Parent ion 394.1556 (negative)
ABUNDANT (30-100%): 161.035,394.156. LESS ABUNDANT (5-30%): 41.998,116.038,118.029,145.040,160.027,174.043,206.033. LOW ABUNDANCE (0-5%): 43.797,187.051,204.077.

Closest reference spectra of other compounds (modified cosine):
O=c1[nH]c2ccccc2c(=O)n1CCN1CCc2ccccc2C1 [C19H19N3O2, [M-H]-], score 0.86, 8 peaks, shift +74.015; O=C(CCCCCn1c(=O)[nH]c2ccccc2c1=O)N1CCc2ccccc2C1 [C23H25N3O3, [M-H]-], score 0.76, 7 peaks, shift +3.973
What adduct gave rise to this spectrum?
[M-H]-
From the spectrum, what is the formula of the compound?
C22H22FN3O3
What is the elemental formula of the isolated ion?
C22H21FN3O3-
Formula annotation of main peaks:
161.035 C8H5N2O2-; 160.027 C8H4N2O2-; 41.998 CNO-
Do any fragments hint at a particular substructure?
41.998 = cyanate
Structural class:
Organooxygen compounds / Carbonyl compounds
Resolved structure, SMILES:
O=C(c1ccc(F)cc1)C1CCN(CCn2c(=O)[nH]c3ccccc3c2=O)CC1
Molecule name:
Ketanserin
Instrument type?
Orbitrap ID-X
Collision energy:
merged NCE 20/60
